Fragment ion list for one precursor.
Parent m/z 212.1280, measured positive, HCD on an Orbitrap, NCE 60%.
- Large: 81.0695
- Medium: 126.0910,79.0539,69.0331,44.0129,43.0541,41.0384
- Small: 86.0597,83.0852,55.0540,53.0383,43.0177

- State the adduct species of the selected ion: [M+H]+
- What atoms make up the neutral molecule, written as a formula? C11H17NO3
- Anyone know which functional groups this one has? carboxylic acid, amide
- Structure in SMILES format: O=C(O)C1CCC(NC(=O)C2CC2)CC1
- What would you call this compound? 4-cyclopropaneamidocyclohexane-1-carboxylic acid
